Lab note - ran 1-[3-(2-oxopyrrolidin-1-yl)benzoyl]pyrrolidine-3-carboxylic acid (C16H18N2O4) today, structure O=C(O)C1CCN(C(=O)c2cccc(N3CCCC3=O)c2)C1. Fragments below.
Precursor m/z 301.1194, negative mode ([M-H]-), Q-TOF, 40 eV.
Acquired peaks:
# Peak m/z	Rel. Int.	ion
84.046	13	C4H6NO-
160.077	100	C10H10NO-
185.072	5	C11H9N2O-
203.083	20	C11H11N2O2-
228.103	5	C14H14NO2-
257.131	29	C15H17N2O2-
